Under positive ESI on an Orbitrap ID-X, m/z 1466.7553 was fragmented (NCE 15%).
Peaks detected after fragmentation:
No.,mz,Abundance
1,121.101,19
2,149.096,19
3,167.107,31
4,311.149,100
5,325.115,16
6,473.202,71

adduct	[M+NH4]+
neutral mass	1448.7188
formula	C70H112O31
fragments	325.115 C12H21O10+, 167.107 C10H15O2+, 149.096 C10H13O+, 121.101 C9H13+
class	Terpene glycosides
smiles	C=CC(C)(O)CCC=C(C)C(=O)OCC1OC(OC2CCC3(C)C(CCC4(C)C3CC=C3C5CC(C)(C)C(O)CC5(C(=O)O)CCC34C)C2(C)C)C(O)C(OC2OC(CO)C(O)C(OC3OC(CO)C(O)C(OC4OC(COC5OC(CO)C(O)C(O)C5O)C(O)C(O)C4O)C3O)C2O)C1O
